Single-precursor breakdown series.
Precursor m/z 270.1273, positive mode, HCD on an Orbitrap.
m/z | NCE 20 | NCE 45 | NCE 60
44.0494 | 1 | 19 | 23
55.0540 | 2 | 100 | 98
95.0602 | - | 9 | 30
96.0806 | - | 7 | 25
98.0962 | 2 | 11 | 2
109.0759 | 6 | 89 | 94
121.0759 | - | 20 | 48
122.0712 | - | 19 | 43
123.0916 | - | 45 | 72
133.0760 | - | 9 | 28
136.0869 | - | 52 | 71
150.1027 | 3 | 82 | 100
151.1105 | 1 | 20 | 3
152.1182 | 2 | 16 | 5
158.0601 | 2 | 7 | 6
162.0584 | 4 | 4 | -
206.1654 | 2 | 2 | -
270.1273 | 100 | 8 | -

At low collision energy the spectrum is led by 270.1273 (C12H20N3O2S+); at high energy, 150.1027 (C8H12N3+) takes over.
{"adduct": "[M+H]+", "fragments": "152.1182 C8H14N3+, 151.1105 C8H13N3+, 150.1027 C8H12N3+, 136.0869 C7H10N3+, 133.0760 C8H9N2+, 123.0916 C7H11N2+, 122.0712 C6H8N3+, 121.0759 C7H9N2+", "formula": "C12H19N3O2S", "name": "5-(but-3-ene-1-sulfonyl)-1-methyl-1H,4H,5H,6H,7H,8H-pyrazolo[4,3-c]azepine", "smiles": "C=CCCS(=O)(=O)N1CCCc2c(cnn2C)C1"}
